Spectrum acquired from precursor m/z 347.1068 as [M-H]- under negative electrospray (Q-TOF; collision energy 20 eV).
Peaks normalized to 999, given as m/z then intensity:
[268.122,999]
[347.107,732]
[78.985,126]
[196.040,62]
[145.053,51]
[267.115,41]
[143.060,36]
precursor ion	C17H19N2O4S-
formula	C17H20N2O4S
smiles	C1Cc2cc(C(=O)NC(C)c3ccc(C)o3)ccc2N1S(C)(=O)=O
